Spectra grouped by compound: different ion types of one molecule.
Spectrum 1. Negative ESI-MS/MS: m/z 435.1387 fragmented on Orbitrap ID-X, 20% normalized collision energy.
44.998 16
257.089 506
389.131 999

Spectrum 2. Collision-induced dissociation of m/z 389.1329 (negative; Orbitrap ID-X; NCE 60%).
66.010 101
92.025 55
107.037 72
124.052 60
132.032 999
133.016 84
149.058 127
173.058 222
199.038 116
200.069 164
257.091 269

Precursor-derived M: 390.1405 from 435.1387 as [M+HCOO]-, 390.1402 from 389.1329 as [M-H]-.
{"formula": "C15H18N8O5", "fragments": "from the [M-H]- precursor, 257.091 C10H9N8O-; 200.069 C8H6N7-; 132.032 C5H2N5-; 124.052 C5H6N3O-; 92.025 C4H2N3-", "class": "Purine nucleosides", "smiles": "CNC(=O)c1cnn(-c2nc(N)c3ncn(C4OC(CO)C(O)C4O)c3n2)c1", "name": "Regadenoson"}
